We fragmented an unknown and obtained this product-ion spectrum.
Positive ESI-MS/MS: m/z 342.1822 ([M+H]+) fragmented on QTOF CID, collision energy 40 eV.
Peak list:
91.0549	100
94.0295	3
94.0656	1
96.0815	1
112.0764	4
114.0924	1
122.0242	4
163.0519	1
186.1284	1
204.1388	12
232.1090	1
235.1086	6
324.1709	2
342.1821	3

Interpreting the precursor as [M+H]+ gives M = 342.1822 - 1.0073, i.e. 341.1749 Da.
Candidate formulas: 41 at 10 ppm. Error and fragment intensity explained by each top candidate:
C17H28NO4P -2.0 ppm, 100%
C19H23N3O3 +2.9 ppm, 100%
C14H24ClN7O +5.4 ppm, 100%
C13H24N7O2P +5.9 ppm, 100%
Equal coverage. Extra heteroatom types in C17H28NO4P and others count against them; C19H23N3O3 stands (+2.9 ppm, RDBE 10).
MS2 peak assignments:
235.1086 C12H15N2O3+, loss of C7H9N
204.1388 C13H18NO+, loss of C6H6N2O2
122.0242 C6H4NO2+, loss of C13H20N2O
112.0764 C6H10NO+, loss of C13H14N2O2
94.0295 C5H4NO+, loss of C14H20N2O2
91.0549 C7H7+, loss of C12H17N3O3; benzyl/tropylium
Structure: O=C(NC1CN(Cc2ccccc2)CCC1CO)c1cccc(=O)[nH]1 (C19H23N3O3).
